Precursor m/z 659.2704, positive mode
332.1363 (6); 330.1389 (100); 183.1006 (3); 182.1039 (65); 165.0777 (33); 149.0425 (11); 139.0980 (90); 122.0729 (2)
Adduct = [2M+H]+
Formula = C16H19N5OS
Precursor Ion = C32H39N10O2S2+
Fragments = 330.1389 C16H20N5OS+, 182.1039 C7H12N5O+, 165.0777 C7H9N4O+, 149.0425 C9H9S+, 139.0980 C6H11N4+
Smiles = O=C(NCc1nnc2n1CCC2)NC1CCSc2ccccc21
Instrument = Bruker timsTOF Pro 2
Collision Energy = 40 eV
Ccs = 242.0
